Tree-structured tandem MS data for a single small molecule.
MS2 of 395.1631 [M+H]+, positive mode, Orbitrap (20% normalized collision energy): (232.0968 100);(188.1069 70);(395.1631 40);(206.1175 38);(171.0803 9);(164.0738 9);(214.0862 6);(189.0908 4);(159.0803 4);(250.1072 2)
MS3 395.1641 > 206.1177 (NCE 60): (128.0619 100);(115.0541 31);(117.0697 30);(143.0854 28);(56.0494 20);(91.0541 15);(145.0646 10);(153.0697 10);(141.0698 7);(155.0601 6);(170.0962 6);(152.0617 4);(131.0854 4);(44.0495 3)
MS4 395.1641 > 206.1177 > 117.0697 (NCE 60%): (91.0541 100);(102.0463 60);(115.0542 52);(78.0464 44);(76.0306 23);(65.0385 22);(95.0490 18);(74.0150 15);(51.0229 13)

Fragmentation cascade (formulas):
C19H27N2O5S+ -(C7H11NO3S)-> C12H16NO2+ -(C3H7NO2)-> C9H9+
1. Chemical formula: C19H26N2O5S
2. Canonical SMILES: O=C(O)c1ccccc1C1CCN(C(=O)NCC2CCCCS2(=O)=O)CC1
